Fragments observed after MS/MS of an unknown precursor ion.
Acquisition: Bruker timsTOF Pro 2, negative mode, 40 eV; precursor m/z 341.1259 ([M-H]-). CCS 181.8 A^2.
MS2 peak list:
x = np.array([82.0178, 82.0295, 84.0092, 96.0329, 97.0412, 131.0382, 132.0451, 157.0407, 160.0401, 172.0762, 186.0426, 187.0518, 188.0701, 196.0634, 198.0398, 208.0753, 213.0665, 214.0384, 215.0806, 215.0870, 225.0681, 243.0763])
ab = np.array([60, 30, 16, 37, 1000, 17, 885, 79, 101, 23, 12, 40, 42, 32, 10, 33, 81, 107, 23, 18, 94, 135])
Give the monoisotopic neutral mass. 342.1328
Suggest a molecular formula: C17H18N4O4
Functional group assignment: amide; benzene ring; pyrazole
Structure, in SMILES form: Cn1cc(OC2COCC2NC(=O)c2ccc3nc(C)oc3c2)cn1
State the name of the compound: 2-methyl-N-[(3S,4S)-4-[(1-methyl-1H-pyrazol-4-yl)oxy]oxolan-3-yl]-1,3-benzoxazole-6-carboxamide
